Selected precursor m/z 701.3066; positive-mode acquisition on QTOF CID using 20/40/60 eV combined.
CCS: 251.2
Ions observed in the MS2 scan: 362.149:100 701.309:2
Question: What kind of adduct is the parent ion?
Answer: [2M+Na]+
Question: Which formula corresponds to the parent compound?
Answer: C19H21N3O3
